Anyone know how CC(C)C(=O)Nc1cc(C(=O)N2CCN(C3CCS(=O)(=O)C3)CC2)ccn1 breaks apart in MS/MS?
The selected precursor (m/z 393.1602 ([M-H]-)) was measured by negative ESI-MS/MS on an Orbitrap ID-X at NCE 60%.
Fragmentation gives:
61.988[100]
63.962[35] O2S-
68.050[4] C4H6N-
69.034[25] C4H5O-
78.986[5] CH3O2S-
90.985[16] C2H3O2S-
93.045[31] C5H5N2-
117.001[20] C4H5O2S-
162.067[12] C8H8N3O-
163.087[17] C9H11N2O-
203.130[4] C11H15N4-
205.109[29] C10H13N4O-
231.125[89] C12H15N4O-
232.109[4] C12H14N3O2-
275.152[8] C14H19N4O2-
301.168[43] C16H21N4O2-
